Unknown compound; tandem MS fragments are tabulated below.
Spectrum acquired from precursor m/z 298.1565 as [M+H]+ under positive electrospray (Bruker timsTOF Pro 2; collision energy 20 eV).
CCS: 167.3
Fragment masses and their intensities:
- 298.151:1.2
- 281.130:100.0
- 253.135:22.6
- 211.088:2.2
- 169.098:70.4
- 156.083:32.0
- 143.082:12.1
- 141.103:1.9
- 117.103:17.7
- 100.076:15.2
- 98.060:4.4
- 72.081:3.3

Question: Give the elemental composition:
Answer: C14H20FN3O3
Question: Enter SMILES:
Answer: c1ccc(OCCNC(=O)NCC(C)(C)C(N)=O)cc1F
